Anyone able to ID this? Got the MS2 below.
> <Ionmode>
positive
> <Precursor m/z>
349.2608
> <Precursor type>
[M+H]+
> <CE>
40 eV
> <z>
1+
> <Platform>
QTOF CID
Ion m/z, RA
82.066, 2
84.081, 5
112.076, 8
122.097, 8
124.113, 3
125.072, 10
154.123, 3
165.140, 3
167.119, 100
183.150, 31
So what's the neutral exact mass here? 348.2525
Annotated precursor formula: C19H33N4O2+
Assign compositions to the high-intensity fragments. 183.150 C10H19N2O+; 167.119 C9H15N2O+; 125.072 C6H9N2O+; 122.097 C8H12N+; 112.076 C6H10NO+
m/z 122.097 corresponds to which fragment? C8H12N+
Going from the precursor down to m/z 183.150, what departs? C9H14N2O
List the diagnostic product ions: 84.081 = tetrahydropyridinium (piperidine type)
Which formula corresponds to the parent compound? C19H32N4O2
Degrees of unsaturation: 6
Present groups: amide, tertiary amine, urea, piperidine, pyrrolidine
Inferred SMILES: C1C(C(=O)NCC2CC2)CCCN1C(=O)NCC1CCN(C2CC2)C1
What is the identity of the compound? N3-(cyclopropylmethyl)-N1-[(1-cyclopropylpyrrolidin-3-yl)methyl]piperidine-1,3-dicarboxamide
